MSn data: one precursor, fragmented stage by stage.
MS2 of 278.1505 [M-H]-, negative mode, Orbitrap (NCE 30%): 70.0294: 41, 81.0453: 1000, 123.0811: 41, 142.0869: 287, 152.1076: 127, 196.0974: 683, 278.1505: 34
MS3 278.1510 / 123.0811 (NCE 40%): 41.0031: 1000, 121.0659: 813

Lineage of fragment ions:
C14H20N3O3-, minus C6H9N3O2 gives C8H11O-
{"formula": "C14H21N3O3", "smiles": "Cc1cnn(CCC(=O)N2CCC(CC(=O)O)CC2)c1"}
